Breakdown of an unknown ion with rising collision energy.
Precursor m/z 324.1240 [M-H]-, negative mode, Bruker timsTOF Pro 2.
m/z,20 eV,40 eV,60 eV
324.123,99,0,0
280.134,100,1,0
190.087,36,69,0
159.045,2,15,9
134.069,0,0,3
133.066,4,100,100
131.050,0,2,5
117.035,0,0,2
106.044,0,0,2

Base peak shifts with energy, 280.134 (C18H18NO2-) first, then 133.066 (C9H9O-) at the top of the ramp.
1. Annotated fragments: 280.134 C18H18NO2-, 190.087 C11H12NO2-, 159.045 C10H7O2-, 133.066 C9H9O-
2. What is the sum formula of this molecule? C19H19NO4
3. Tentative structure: CN(Cc1ccc(C(=O)O)cc1)C(=O)C1CCOc2ccccc21
